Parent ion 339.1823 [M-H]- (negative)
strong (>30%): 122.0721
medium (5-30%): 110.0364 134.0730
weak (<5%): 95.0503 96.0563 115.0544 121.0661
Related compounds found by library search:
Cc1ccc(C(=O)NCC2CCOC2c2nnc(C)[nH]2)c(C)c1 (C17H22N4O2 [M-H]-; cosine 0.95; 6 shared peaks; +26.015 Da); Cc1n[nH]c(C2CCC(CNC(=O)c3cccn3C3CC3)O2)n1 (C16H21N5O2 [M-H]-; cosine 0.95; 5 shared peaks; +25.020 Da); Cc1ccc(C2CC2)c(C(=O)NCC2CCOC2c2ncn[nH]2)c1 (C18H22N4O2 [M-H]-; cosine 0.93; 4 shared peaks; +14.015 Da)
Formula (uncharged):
C19H24N4O2
Inferred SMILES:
C(=O)(NCC1CCOC1c1nnc(C)[nH]1)C1(c2ccccc2C)CC1
MS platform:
Bruker timsTOF Pro 2
Energy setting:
60 eV
CCS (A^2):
192.9
